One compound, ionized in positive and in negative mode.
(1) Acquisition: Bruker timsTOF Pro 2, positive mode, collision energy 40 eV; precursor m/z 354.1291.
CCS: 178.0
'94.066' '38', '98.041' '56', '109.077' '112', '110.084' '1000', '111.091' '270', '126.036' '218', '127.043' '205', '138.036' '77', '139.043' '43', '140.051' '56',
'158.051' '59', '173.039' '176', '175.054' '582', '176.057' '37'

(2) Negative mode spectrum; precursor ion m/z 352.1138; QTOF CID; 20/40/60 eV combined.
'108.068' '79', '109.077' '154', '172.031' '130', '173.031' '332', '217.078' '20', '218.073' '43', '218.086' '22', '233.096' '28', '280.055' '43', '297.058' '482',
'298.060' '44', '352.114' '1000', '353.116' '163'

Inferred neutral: 353.1218 from 354.1291 as [M+H]+, 353.1211 from 352.1138 as [M-H]-
1. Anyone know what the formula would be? C16H20FN3O3S
2. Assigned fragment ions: from the [M-H]- precursor, 109.077 C6H9N2-
3. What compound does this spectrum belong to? N-[2-(cyclopropylmethoxy)-5-fluorophenyl]-1,3,5-trimethyl-1H-pyrazole-4-sulfonamide
4. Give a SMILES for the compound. Cc1nn(C)c(C)c1S(=O)(=O)Nc1cc(F)ccc1OCC1CC1
